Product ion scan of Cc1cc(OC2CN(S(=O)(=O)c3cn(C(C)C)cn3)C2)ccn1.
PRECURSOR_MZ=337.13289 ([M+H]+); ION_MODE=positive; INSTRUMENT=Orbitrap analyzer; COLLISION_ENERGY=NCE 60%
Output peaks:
big peaks (>30%): 70.06475, 81.04432, 149.00130, 191.04852
mid-size peaks (5-30%): 41.03842 [C3H5+], 43.05407 [C3H7+], 56.04921 [C3H6N+], 59.98994 [CH2NS+], 87.00074 [C2H3N2S+], 95.05996 [C5H7N2+], 109.07563 [C6H9N2+], 114.99571 [C3H3N2OS+], 123.09133 [C7H11N2+], 130.99068 [C3H3N2O2S+], 157.04280 [C6H9N2OS+], 186.03318 [C6H8N3O2S+]
